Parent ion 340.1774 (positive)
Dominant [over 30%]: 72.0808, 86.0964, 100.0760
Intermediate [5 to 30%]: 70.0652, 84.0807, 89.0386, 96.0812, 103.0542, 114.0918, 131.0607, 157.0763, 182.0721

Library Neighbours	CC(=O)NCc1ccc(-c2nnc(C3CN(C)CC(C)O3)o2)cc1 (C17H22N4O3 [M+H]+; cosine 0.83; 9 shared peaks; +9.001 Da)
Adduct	[M+H]+
Formula	C18H21N5O2
Fragments	157.0763 C10H9N2+, 114.0918 C6H12NO+, 100.0760 C5H10NO+, 89.0386 C7H5+, 86.0964 C5H12N+, 84.0807 C5H10N+, 72.0808 C4H10N+, 70.0652 C4H8N+
Diagnostic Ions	100.0760 = methylene-morpholinium
Smiles	CC1CN(C)CC(c2nnc(-c3ccc(Cn4cccn4)cc3)o2)O1
Instrument	Bruker timsTOF Pro 2
Collision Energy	60 eV
Ccs	198.3
